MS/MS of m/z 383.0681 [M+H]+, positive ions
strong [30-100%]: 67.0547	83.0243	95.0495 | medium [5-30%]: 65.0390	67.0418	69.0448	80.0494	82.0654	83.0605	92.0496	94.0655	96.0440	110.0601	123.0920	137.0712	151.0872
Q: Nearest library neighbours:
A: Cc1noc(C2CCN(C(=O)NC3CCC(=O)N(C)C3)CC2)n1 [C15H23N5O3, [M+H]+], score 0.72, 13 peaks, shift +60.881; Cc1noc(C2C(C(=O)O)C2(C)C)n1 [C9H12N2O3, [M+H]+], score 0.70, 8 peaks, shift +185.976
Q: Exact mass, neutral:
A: 382.0599
Q: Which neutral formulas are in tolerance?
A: C11H18N4O7S2 (-2.3 ppm), C11H12F6N2O6 (+2.3 ppm), C16H16Cl2N4O3 (+2.3 ppm); 201 CHNOPSFCl formulas within 10 ppm
Q: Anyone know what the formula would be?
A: C16H16Cl2N4O3
Q: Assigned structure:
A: Cc1noc(C2CCCN(C(=O)C(=O)Nc3cccc(Cl)c3Cl)C2)n1
Q: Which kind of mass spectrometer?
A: Bruker timsTOF Pro 2
Q: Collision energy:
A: 60 eV
Q: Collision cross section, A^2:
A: 184.9
